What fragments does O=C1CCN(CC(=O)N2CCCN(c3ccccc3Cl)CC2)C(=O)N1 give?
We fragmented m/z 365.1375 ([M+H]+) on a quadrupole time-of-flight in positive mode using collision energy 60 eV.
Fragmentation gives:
Masse 77.039, Int. 3; Masse 84.045, Int. 100; Masse 84.081, Int. 4; Masse 118.066, Int. 12; Masse 119.073, Int. 17; Masse 127.051, Int. 57; Masse 130.066, Int. 6; Masse 138.011, Int. 3; Masse 140.027, Int. 49; Masse 152.027, Int. 3; Masse 154.042, Int. 58; Masse 168.057, Int. 15; Masse 183.069, Int. 6; Masse 211.099, Int. 3
